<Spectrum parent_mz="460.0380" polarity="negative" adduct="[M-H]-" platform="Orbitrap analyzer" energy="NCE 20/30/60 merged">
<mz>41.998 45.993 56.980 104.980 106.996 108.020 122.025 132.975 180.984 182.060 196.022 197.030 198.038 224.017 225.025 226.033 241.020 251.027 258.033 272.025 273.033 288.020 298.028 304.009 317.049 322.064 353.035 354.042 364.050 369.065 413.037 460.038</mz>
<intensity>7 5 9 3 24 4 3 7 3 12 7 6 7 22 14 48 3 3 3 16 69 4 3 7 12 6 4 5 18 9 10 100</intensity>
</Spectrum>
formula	C18H15N5O6S2
fragments	413.037 C18H13N4O4S2-; 132.975 C7HOS-; 108.020 C4H2N3O-; 106.996 C6H3S-; 45.993 NO2-; 41.998 CNO-
diagnostic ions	41.998 = cyanate
class	Benzenesulfonamides
name	Necrosulfonamide
smiles	COc1nccnc1NS(=O)(=O)c1ccc(NC(=O)C=Cc2ccc([N+](=O)[O-])s2)cc1
